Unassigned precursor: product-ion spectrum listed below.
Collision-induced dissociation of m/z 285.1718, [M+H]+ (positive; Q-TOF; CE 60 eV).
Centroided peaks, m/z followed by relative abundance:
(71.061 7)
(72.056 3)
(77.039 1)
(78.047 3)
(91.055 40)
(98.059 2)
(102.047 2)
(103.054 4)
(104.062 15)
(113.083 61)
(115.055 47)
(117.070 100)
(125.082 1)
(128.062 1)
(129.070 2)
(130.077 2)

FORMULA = C16H20N4O
NAME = 2-(4-cyclobutylphenyl)-N-(1,5-dimethyl-1H-1,2,4-triazol-3-yl)acetamide
SMILES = Cc1nc(NC(=O)Cc2ccc(C3CCC3)cc2)nn1C
